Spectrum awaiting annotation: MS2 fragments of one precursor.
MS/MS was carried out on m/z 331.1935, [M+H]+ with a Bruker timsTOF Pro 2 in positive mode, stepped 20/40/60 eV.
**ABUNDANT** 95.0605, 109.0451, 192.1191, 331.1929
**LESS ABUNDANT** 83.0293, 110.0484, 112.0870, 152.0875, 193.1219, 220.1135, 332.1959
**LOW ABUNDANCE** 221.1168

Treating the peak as [M+H]+ leaves a neutral of 331.1935 - 1.0073 = 330.1862 Da.
30 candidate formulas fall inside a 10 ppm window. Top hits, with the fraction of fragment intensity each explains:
C15H24F2N4O2 -1.5 ppm, 77%
C18H23FN4O +1.9 ppm, 86%
C15H27FN4OS -8.3 ppm, 75%
Best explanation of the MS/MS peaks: C18H23FN4O (+1.9 ppm, RDBE 9).
The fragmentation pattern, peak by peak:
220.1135 C13H15FNO+, loss of C5H9N3
192.1191 C12H15FN+, loss of C6H9N3O
152.0875 C9H11FN+, loss of C9H13N3O
112.0870 C5H10N3+, loss of C13H14FNO
109.0451 C7H6F+, loss of C11H18N4O; fluorobenzyl
95.0605 C5H7N2+, loss of C13H17FN2O
The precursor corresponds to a C18H23FN4O species with structure Cn1ccnc1CNC(=O)C1CCCN(Cc2cccc(F)c2)C1.
